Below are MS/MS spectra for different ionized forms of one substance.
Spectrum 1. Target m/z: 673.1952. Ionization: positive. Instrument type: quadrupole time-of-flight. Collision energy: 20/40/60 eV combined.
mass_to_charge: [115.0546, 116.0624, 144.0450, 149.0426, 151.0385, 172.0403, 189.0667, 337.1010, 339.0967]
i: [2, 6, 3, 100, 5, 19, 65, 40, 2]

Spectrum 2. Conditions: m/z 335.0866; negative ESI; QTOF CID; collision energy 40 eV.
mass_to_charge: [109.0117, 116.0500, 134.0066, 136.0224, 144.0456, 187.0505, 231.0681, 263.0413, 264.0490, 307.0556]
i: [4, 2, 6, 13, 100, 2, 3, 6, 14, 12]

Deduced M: 336.0940 from 673.1952 as [2M+H]+, 336.0939 from 335.0866 as [M-H]-.
So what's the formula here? C19H16N2O2S. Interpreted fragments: from the [2M+H]+ precursor, 189.0667 C10H9N2O2+; 172.0403 C10H6NO2+; 149.0426 C9H9S+; 116.0624 C9H8+. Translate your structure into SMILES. O=C(NC1CCSc2ccccc21)c1cc2ccccc2c(=O)[nH]1.
